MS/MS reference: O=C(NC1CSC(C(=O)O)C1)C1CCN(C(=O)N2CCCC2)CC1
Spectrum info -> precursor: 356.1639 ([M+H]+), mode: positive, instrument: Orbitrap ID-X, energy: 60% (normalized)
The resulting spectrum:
**> 30 %** 55.0540 67.0539 84.0804 85.0103 98.0597 112.0753
**5–30 %** 56.0129 56.0492 70.0648 94.0647 110.0597
**≤ 5 %** 55.0176 68.0491 69.0331 69.0695 111.0787 111.0913 130.0318 131.0157 155.0811
